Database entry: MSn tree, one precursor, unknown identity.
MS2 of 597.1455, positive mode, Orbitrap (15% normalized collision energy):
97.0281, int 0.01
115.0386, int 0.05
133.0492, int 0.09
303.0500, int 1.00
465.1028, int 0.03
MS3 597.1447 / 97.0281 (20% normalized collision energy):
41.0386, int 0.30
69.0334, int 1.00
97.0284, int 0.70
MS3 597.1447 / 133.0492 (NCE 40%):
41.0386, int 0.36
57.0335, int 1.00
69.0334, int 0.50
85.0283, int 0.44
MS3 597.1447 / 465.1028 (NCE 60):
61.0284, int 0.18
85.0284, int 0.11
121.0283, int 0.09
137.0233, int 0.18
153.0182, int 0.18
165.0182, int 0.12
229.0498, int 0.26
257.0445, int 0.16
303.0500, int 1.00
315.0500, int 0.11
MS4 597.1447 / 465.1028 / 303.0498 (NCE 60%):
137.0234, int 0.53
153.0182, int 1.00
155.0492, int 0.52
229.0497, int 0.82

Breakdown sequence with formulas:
C26H29O16+, minus C21H24O14 gives C5H5O2+
C26H29O16+, minus C21H20O12 gives C5H9O4+
C26H29O16+, minus C5H8O4 gives C21H21O12+, minus C6H10O5 gives C15H11O7+
Adduct: [M+H]+
Formula: C26H28O16
Class: Flavonoid glycosides
Smiles: O=c1c(OC2OC(CO)C(O)C(O)C2OC2OCC(O)(CO)C2O)c(-c2ccc(O)c(O)c2)oc2cc(O)cc(O)c12
Main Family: Asteraceae
